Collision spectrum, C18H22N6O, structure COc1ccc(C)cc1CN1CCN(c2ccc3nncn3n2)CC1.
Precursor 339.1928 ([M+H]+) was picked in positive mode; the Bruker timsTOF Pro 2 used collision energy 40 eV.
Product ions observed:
77.040 6 C6H5+
79.055 9 C6H7+
103.055 8 C8H7+
105.071 100 C8H9+
107.086 9 C8H11+
135.081 70 C9H11O+
Ion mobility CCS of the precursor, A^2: 189.4
